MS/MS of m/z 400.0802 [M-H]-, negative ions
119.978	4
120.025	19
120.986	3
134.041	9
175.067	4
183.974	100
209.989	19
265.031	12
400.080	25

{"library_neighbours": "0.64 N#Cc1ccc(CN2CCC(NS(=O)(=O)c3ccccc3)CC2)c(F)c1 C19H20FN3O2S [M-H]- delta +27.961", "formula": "C19H17ClFN5S", "precursor_ion": "C19H16ClFN5S-", "fragments": "209.989 C8H5ClN3S-, 183.974 C6H3ClN3S-, 120.025 C7H3FN-", "smiles": "N#Cc1cc(CN2CCC(Nc3ncnc4sc(Cl)cc34)CC2)ccc1F", "instrument": "Orbitrap ID-X", "collision_energy": "NCE 45%"}
